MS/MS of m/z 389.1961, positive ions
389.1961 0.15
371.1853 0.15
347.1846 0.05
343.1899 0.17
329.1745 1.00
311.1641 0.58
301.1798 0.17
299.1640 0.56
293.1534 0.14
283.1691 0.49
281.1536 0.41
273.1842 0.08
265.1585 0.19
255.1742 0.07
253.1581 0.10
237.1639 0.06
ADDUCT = [M+H-H2O]+
CANDIDATE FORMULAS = C13H32FN4O7P (+0.3 ppm), C22H30O7 (+0.6 ppm), C17H30F4O6 (+3.8 ppm), C19H22N10O (+3.9 ppm); 52 CHNOPSFCl formulas within 5 ppm
FORMULA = C22H30O7
FRAGMENTS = 329.1745 C20H25O4+; 311.1641 C20H23O3+; 299.1640 C19H23O3+; 283.1691 C19H23O2+; 281.1536 C19H21O2+
NP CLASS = Terpenoids / Diterpenoids / Kaurane and Phyllocladane diterpenoids
SMILES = C=C1C(=O)C23C(O)C1CCC2C12COC3(O)C(O)C1C(C)(C)CCC2OC(C)=O
NAME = Lasiokaurin
MAIN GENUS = Isodon
INSTRUMENT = Orbitrap ID-X
COLLISION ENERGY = 15% (normalized)
